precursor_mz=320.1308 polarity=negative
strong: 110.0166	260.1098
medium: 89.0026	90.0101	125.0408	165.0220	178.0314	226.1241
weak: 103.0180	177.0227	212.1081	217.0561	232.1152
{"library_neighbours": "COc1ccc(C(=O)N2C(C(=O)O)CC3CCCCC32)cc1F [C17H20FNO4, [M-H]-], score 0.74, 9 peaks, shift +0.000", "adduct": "[M-H]-", "candidate_formulas": "C17H20FNO4 (+1.4 ppm), C12H23F4NO2S (-1.5 ppm), C14H25Cl2N3O (+1.9 ppm); 37 CHNOPSFCl formulas within 10 ppm", "formula": "C17H20FNO4", "name": "1-(4-fluoro-3-methoxybenzoyl)-octahydro-1H-indole-2-carboxylic acid", "smiles": "COc1cc(C(=O)N2C(C(=O)O)CC3CCCCC32)ccc1F", "instrument": "Bruker timsTOF Pro 2", "collision_energy": "60 eV", "ccs": "172.6"}
